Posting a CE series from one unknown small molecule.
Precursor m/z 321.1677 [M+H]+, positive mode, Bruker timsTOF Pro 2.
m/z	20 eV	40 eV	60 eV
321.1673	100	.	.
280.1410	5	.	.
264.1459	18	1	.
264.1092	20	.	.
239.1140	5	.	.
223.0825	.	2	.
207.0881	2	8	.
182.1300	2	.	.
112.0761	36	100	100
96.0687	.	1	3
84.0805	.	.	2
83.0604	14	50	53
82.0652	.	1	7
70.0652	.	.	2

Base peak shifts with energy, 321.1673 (C14H21N6O3+) first, then 112.0761 (C6H10NO+) at the top of the ramp.
FORMULA: C14H20N6O3
SMILES: Cc1nonc1C(=O)NCC1OCCN(C)C1c1cncn1C
